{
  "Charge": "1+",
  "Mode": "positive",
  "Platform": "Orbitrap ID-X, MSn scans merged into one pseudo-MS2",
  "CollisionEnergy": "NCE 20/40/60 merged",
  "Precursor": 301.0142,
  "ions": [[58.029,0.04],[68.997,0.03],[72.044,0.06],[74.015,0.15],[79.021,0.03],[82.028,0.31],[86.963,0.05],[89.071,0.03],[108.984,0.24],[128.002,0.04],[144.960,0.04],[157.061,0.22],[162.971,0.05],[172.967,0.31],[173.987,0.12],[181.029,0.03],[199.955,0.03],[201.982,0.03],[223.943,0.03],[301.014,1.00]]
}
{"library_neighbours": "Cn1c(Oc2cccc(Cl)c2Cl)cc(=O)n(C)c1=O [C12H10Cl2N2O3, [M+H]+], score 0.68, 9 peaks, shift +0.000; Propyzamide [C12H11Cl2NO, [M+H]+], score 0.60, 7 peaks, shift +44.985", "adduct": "[M+H]+", "neutral_mass": "300.0068", "formula": "C12H10Cl2N2O3", "fragments": "157.061 C6H9N2O3+, 108.984 C6H2Cl+, 74.015 C6H2+", "smiles": "Cn1c(Oc2ccc(Cl)c(Cl)c2)cc(=O)n(C)c1=O"}
